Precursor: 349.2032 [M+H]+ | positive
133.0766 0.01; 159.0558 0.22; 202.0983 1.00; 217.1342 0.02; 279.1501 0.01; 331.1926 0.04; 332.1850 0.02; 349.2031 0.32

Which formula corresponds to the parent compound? C21H24N4O. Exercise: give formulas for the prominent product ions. 331.1926 C21H23N4+; 202.0983 C11H12N3O+; 159.0558 C9H7N2O+. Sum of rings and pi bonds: 12. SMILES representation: CCc1ccc(C2CNCCN2C(=O)c2nc(C)n3ccccc23)cc1. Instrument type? Bruker timsTOF Pro 2. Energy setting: 20 eV. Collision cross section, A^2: 182.6.
